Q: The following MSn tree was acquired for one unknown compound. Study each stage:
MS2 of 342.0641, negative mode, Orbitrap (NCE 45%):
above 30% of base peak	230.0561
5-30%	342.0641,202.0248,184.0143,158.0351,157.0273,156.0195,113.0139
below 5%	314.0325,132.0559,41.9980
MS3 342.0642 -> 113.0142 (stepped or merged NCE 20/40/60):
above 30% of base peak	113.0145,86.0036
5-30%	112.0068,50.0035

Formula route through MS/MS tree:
C17H13ClN3O3- -(C10H12ClNO3)-> C7HN2-
1. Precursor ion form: [M-H]-
2. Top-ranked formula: C17H14ClN3O3
3. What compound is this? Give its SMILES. c1cc(NC(=O)c2ccccc2Cl)cc2c(C(=O)OCC)cnn12
